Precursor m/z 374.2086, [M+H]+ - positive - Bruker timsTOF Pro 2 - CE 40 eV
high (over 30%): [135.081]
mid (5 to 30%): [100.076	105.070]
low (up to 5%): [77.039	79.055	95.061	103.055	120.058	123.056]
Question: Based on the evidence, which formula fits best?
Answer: C20H27N3O4
Question: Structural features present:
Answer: amide, methoxy, benzene ring
Question: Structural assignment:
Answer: COc1cccc(C(C)C(=O)NC2(c3nc(C(C)C)no3)CCOCC2)c1
